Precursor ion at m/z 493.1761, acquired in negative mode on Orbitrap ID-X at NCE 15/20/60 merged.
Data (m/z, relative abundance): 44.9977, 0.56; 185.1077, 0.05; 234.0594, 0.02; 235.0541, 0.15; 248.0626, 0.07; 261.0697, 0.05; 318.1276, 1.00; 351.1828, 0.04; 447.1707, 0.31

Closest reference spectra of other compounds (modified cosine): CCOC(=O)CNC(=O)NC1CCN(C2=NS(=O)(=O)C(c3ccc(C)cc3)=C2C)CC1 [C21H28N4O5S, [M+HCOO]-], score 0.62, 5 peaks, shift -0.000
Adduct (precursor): [M+HCOO]-
Predicted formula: C21H28N4O5S
SMILES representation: COC(=O)C(C)NC(=O)N1CCCN(C2=NS(=O)(=O)C(c3ccc(C)cc3)=C2C)CC1
Substance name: METHYL N-({4-[4-METHYL-5-(4-METHYLPHENYL)-1,1-DIOXIDO-3-ISOTHIAZOLYL]-1,4-DIAZEPAN-1-YL}CARBONYL)ALANINATE
